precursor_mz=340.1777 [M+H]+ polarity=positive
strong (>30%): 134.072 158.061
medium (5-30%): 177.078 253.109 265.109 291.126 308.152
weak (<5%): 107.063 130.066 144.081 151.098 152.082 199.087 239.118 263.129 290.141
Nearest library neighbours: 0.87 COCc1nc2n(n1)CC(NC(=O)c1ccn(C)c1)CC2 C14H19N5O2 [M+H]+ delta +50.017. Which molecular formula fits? C18H21N5O2. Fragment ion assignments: 177.078 C8H9N4O+; 158.061 C10H8NO+; 134.072 C7H8N3+. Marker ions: 130.066 = indolylmethyl (quinolinium). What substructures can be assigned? amide, methoxy, benzene ring, indole. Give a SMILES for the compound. COCc1nc2n(n1)CC(NC(=O)c1c[nH]c3cc(C)ccc13)CC2. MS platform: Bruker timsTOF Pro 2. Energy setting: 40 eV. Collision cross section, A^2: 187.2.
